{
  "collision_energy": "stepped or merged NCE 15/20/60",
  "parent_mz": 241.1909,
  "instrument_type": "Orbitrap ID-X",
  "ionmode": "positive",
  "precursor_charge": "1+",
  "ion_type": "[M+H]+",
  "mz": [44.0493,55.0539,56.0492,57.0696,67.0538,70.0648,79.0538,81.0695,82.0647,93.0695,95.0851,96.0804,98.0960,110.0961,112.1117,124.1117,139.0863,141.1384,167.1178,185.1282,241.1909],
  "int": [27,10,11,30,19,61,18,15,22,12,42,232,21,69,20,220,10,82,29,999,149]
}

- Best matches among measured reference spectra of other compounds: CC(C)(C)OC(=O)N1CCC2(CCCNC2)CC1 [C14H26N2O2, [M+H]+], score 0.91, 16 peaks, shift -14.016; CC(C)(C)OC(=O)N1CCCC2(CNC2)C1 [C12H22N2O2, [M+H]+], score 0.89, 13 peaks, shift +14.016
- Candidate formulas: C13H24N2O2 (-0.6 ppm)
- Which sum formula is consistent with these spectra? C13H24N2O2
- Diagnostic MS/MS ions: 57.0696 = butyl cation
- Deduced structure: CC(C)(C)OC(=O)N1CCC2NCCCC2C1
